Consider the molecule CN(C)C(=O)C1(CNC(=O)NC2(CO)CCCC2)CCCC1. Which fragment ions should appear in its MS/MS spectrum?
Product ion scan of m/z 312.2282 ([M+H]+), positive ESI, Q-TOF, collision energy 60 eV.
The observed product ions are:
30-100%: 79.054 [C6H7+] 81.070 [C6H9+] 95.049 [C6H7O+] 126.092 [C7H12NO+]. 5-30%: 69.070 [C5H9+] 72.044 [C3H6NO+] 77.039 [C6H5+] 98.096 [C6H12N+].
CCS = 175.7
